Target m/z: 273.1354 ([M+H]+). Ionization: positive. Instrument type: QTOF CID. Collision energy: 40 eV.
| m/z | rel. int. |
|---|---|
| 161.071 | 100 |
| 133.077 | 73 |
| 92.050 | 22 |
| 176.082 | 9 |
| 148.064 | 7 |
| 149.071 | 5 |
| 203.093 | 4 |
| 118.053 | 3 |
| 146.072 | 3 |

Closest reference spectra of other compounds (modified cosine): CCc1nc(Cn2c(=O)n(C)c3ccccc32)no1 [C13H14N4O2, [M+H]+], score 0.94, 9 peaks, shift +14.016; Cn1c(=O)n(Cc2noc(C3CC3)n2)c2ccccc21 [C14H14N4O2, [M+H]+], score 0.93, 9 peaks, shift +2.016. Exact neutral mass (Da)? 272.1273. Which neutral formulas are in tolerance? C14H16N4O2 (+2.9 ppm), C10H21FO7 (+3.6 ppm), C9H17ClN8 (+6.1 ppm), C10H22ClFN2O3 (-8.0 ppm), C11H22F2O3S (+8.6 ppm); 19 CHNOPSFCl formulas within 10 ppm. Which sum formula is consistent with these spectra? C14H16N4O2. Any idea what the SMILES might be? CCCc1nc(Cn2c(=O)n(C)c3ccccc32)no1.
